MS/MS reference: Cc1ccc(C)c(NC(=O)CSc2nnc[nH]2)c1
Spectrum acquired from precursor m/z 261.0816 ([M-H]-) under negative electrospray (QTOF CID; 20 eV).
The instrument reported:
productMz = np.array([261.0826, 187.0991, 139.9924, 114.0135, 111.9975, 99.9975, 98.9897])
ab = np.array([81, 56, 100, 24, 11, 43, 21])
label = ["C12H13N4OS-", "", "C4H2N3OS-", "C3H4N3S-", "C3H2N3S-", "C2H2N3S-", ""]
CCS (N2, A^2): 160.0
